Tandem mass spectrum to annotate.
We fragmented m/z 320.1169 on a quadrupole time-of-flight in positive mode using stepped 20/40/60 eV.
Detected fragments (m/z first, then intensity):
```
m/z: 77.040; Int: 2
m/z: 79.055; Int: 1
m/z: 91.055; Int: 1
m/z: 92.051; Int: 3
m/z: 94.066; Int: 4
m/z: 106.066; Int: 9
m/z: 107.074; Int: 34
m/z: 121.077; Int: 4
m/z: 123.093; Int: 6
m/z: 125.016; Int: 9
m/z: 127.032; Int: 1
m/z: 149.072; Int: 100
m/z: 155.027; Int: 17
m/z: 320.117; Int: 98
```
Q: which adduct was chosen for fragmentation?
[M+H]+
Computed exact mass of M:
319.1088
Looking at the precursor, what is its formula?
C16H19ClN3O2+
Can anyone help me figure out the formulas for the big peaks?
155.027 C8H8ClO+, 107.074 C7H9N+, 106.066 C7H8N+
Fragment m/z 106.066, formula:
C7H8N+
Seeing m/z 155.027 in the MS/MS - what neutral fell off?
C8H11N3O
Are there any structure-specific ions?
125.016 = chlorobenzyl
Molecular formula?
C16H18ClN3O2
Calculate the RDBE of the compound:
9
Groups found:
methoxy, urea, benzene ring, pyridine, aryl chloride
Structure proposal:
COc1cccc(Cl)c1CNC(=O)NCc1cncc(C)c1
